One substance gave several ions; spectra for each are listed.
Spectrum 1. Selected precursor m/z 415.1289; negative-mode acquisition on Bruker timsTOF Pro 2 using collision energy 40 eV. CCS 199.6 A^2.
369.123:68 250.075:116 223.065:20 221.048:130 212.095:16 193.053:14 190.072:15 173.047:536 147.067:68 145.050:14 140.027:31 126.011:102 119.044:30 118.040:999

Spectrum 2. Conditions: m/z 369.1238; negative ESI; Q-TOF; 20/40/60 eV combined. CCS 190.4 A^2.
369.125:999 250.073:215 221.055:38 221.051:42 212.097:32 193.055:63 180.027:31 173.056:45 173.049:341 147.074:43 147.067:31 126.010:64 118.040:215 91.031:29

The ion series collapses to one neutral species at 370.1307 from 415.1289 as [M+HCOO]-, 370.1311 from 369.1238 as [M-H]-.
formula	C18H19ClN6O
fragments	from the [M-H]- precursor, 221.051 C11H10ClN2O-; 212.097 C10H15ClN3-; 193.055 C10H10ClN2-; 126.010 C6H5ClN-; 118.040 C6H4N3-
smiles	O=C(NCc1nnc2ccccn12)NC1CCN(c2cccc(Cl)c2)C1
name	3-[1-(3-chlorophenyl)pyrrolidin-3-yl]-1-({[1,2,4]triazolo[4,3-a]pyridin-3-yl}methyl)urea
